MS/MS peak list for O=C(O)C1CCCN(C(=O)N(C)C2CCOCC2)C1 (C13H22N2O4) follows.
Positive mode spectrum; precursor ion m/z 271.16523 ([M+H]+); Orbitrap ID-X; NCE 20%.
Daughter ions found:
83.04895 (999, C5H7O+), 271.16525 (494, C13H23N2O4+), 142.08611 (482, C7H12NO2+), 116.10683 (387, C6H14NO+), 174.07610 (344), 128.07042 (191, C6H10NO2+), 156.06535 (169, C7H10NO3+), 112.07552 (135, C6H10NO+), 85.06461 (99, C5H9O+), 187.10765 (99, C8H15N2O3+), 60.04428 (58, C2H6NO+), 169.09712 (52, C8H13N2O2+), 253.15472 (35, C13H21N2O3+), 84.08059 (34, C5H10N+)
